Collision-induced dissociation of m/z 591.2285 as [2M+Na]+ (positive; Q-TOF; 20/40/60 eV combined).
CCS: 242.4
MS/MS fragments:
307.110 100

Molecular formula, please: C13H20N2O3S
